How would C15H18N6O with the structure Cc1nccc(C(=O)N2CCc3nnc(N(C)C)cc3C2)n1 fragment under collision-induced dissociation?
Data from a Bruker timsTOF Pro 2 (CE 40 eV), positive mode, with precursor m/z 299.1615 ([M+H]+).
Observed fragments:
[134.072,0.09] [150.103,0.03] [162.102,0.03] [163.098,0.20] [177.114,0.36] [178.122,1.00] [205.109,0.28] [299.162,0.03]
